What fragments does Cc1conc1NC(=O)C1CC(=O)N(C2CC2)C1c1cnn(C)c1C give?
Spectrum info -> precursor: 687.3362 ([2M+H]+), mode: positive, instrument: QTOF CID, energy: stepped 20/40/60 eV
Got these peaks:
+++ (>30%): m/z 248.1029 [C12H14N3O3+],344.1718 [C17H22N5O3+]
++ (5-30%): m/z 150.0559 [C8H8NO2+],218.1286 [C12H16N3O+],287.1147 [C14H15N4O3+]
